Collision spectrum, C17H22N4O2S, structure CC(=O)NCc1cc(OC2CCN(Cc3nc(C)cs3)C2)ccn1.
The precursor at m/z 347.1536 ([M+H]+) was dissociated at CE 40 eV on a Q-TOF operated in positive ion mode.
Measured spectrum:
[72.0027, 37] [82.0652, 508][C5H8N+] [108.0451, 36][C6H6NO+] [112.0219, 999][C5H6NS+] [114.0181, 40] [125.0710, 81][C6H9N2O+] [149.0712, 43][C8H9N2O+] [181.0799, 436][C9H13N2S+]
CCS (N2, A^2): 180.5
